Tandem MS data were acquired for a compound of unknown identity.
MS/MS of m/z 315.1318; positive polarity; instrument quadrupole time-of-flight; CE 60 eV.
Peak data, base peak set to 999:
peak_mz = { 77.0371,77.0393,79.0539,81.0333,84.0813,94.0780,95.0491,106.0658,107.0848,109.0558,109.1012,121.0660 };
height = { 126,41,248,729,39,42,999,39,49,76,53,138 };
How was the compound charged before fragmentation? [M+Na]+. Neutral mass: 292.1423. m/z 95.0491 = C6H7O+. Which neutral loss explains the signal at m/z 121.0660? C7H11N2NaO3. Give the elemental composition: C15H20N2O4. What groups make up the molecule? amide, methoxy, furan. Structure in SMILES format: COCc1cc(C(=O)NC(c2ccco2)C(C)(C)C)no1. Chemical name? N-[1-(furan-2-yl)-2,2-dimethylpropyl]-5-(methoxymethyl)-1,2-oxazole-3-carboxamide.
